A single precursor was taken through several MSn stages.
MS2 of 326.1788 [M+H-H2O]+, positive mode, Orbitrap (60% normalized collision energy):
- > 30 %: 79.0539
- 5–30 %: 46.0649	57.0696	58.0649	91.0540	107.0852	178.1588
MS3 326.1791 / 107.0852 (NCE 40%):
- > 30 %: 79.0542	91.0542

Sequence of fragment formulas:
C17H28NO3S+, minus C9H17NO3S gives C8H11+
{"formula": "C17H29NO4S", "smiles": "CC(C)S(=O)(=O)CC(=O)N1CC(C)(C)OC2(CC3CCC2C3)C1"}
